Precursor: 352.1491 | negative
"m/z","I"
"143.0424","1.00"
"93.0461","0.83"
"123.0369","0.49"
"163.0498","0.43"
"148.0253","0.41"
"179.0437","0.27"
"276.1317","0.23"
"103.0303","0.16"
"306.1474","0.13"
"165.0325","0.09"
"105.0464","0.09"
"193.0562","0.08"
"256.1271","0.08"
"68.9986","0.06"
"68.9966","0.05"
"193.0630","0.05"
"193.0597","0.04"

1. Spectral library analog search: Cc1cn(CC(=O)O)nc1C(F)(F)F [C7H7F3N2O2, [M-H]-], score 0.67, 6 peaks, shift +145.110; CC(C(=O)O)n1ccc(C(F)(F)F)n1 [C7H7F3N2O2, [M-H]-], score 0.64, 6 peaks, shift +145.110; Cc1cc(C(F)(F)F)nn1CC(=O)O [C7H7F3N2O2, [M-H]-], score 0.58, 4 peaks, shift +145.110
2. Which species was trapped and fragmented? [M+HCOO]-
3. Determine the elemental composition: C13H20F3N3O2
4. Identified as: 2-[4-(2-hydroxyethyl)-3-(trifluoromethyl)-1H-pyrazol-1-yl]-N-(2-methylbutan-2-yl)acetamide
5. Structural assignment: CCC(C)(C)NC(=O)Cn1cc(CCO)c(C(F)(F)F)n1
6. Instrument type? Bruker timsTOF Pro 2
7. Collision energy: 40 eV
8. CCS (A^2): 173.5
